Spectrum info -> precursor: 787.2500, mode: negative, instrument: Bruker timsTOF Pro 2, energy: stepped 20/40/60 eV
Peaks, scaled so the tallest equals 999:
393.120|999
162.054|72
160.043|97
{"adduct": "[2M-H]-", "formula": "C20H18N4O5", "rdbe": "14", "smiles": "Cc1c(C(=O)NCc2ccc(C(=O)O)cc2)nnn1-c1ccc2c(c1)OCCO2"}
